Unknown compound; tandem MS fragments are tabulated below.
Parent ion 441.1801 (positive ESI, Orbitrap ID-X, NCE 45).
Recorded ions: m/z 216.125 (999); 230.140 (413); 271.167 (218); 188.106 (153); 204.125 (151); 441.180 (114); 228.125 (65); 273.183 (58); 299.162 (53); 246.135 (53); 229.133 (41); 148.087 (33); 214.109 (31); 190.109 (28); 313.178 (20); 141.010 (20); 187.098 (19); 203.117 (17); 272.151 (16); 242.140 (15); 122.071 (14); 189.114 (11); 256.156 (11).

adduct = [M+H]+
neutral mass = 440.1728
precursor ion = C22H26ClN6O2+
fragments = 271.167 C14H19N6+; 230.140 C12H16N5+; 228.125 C12H14N5+; 216.125 C11H14N5+; 204.125 C10H14N5+
formula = C22H25ClN6O2
rdbe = 13
groups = amide, aniline nitrogen, benzene ring, piperazine, pyrazole, pyrimidine, aryl chloride
smiles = Cc1cc(C)n(-c2cc(N3CCN(C(=O)COc4ccc(Cl)cc4)CC3)nc(C)n2)n1
